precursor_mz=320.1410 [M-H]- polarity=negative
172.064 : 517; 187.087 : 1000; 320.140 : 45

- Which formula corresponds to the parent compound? C19H19N3O2
- Assigned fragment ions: 187.087 C11H11N2O-, 172.064 C10H8N2O-
- Degrees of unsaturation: 12
- Which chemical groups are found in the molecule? amide, benzene ring, pyrimidine
- Which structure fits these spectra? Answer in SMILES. CCc1ccc2nc(CC(=O)Nc3ccc(C)cc3)[nH]c(=O)c2c1
- Instrument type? Bruker timsTOF Pro 2
- Which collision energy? stepped 20/40/60 eV
- Collision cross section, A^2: 184.4
